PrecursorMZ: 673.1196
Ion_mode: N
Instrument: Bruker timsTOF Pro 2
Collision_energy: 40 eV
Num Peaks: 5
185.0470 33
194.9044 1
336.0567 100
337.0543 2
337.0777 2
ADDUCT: [2M-H]-
FORMULA: C16H11N5O2S
FRAGMENTS: 185.0470 C9H5N4O-
GROUPS: amide; benzene ring; furan; thiazole
NAME: 2-(furan-3-yl)-N-[3-(4H-1,2,4-triazol-3-yl)phenyl]-1,3-thiazole-4-carboxamide
SMILES: O=C(Nc1cccc(-c2nnc[nH]2)c1)c1csc(-c2ccoc2)n1
